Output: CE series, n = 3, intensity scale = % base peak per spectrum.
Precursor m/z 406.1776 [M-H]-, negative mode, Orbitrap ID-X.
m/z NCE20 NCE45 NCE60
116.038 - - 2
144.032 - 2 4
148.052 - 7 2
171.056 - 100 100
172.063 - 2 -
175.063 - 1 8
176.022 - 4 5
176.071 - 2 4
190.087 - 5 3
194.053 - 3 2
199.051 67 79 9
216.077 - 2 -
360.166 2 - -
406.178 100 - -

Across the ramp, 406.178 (C23H24N3O4-) is the base peak at the low end and 171.056 (C10H7N2O-) at the high end.
FRAGMENTS: 199.051 C11H7N2O2-; 171.056 C10H7N2O-
FORMULA: C23H25N3O4
SMILES: COc1ccc(C2CCCN2C(=O)CCc2nc(=O)c3ccccc3[nH]2)cc1OC
